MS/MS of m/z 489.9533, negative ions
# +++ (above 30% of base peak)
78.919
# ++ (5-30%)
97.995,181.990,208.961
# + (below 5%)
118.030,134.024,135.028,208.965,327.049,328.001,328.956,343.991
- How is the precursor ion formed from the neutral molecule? [M-H]-
- Anyone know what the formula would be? C19H14BrN3O4S2
- Characteristic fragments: 78.919 = bromide
- Give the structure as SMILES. Cc1c(C(=O)Nc2ccc(S(=O)(=O)Nc3nccs3)cc2)oc2ccc(Br)cc12
- What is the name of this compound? 5-bromo-3-methyl-N-{4-[(1,3-thiazol-2-yl)sulfamoyl]phenyl}-1-benzofuran-2-carboxamide
- Which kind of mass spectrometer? Bruker timsTOF Pro 2
- Collision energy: 60 eV
- Collision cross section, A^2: 215.2
